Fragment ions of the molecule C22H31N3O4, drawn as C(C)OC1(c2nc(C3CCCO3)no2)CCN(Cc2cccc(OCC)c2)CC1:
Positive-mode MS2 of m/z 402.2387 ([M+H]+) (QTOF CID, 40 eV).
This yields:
	135.081/1.000 [C9H11O+]
	262.181/0.267 [C16H24NO2+]
	110.060/0.090
	107.049/0.078 [C7H7O+]
	164.107/0.052 [C10H14NO+]
	79.054/0.044 [C6H7+]
	91.054/0.043 [C7H7+]
	123.055/0.038 [C6H7N2O+]
	71.049/0.032 [C4H7O+]
	332.197/0.028 [C18H26N3O3+]
	286.155/0.028 [C16H20N3O2+]
	99.081/0.025 [C6H11O+]
	149.097/0.021 [C10H13O+]
Ion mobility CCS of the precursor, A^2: 200.5
